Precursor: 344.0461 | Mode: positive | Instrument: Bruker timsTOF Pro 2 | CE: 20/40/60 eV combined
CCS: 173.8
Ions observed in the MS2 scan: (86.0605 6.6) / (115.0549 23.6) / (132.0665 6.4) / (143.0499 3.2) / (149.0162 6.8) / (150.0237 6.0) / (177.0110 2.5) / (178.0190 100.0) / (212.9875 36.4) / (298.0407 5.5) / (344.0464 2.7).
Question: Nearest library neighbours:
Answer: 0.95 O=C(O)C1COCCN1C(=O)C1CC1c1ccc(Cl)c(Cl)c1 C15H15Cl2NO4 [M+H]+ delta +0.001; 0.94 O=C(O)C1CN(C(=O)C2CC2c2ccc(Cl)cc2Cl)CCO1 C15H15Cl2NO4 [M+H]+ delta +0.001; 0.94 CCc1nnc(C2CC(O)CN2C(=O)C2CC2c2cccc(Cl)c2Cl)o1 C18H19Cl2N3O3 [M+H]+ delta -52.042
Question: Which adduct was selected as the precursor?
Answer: [M+H]+
Question: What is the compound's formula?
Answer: C15H15Cl2NO4
Question: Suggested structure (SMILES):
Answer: O=C(O)C1COCCN1C(=O)C1CC1c1cccc(Cl)c1Cl
